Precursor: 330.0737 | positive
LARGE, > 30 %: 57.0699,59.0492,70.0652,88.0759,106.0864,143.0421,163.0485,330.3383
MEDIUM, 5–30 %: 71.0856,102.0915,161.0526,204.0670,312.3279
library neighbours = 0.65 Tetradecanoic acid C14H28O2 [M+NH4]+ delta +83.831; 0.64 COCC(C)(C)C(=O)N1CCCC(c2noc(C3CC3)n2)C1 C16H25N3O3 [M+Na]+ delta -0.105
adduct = [M+H]+
candidate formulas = C10H13Cl2N9 (-2.0 ppm), C10H14F3N3O4S (+2.2 ppm), C9H16ClF4NO5 (+3.4 ppm); 41 CHNOPSFCl formulas within 5 ppm
formula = C10H14F3N3O4S
instrument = Orbitrap ID-X
collision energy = NCE 45%
